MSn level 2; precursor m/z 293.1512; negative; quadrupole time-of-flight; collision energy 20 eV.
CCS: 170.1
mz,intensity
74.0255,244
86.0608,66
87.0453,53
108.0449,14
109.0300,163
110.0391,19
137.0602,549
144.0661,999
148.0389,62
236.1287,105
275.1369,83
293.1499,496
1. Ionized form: [M-H]-
2. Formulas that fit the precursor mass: C15H22N2O4 (+1.8 ppm), C14H27ClO4 (-4.5 ppm), C8H19FN8O3 (+7.0 ppm); 21 CHNOPSFCl formulas within 10 ppm
3. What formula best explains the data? C15H22N2O4
4. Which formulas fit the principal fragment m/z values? 144.0661 C6H10NO3-; 137.0602 C8H9O2-; 74.0255 C2H4NO2-
5. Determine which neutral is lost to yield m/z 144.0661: C9H11NO
6. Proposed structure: C(=O)(COc1ccccc1OCC)NCC(C)(C)C(N)=O
